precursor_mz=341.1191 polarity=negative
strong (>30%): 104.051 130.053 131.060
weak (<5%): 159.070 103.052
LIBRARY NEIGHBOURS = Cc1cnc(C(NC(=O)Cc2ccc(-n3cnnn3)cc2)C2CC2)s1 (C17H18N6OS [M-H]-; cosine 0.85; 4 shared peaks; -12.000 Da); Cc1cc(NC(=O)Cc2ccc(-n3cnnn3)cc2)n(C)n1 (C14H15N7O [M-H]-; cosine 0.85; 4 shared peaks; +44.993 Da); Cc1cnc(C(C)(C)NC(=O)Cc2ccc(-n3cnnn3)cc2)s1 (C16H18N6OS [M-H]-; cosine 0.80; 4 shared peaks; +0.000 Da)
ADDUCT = [M-H]-
NEUTRAL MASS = 342.1263
CANDIDATE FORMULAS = C10H17F3N6O4 (+0.1 ppm), C16H18N6OS (+0.3 ppm), C18H24F2S2 (-6.9 ppm), C13H19ClF4N4 (+8.6 ppm); 73 CHNOPSFCl formulas within 10 ppm
FORMULA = C16H18N6OS
SMILES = n1cn(-c2ccc(CC(=O)NC(C)(CC)c3nccs3)cc2)nn1
INSTRUMENT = Bruker timsTOF Pro 2
COLLISION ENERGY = 40 eV
CCS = 182.7
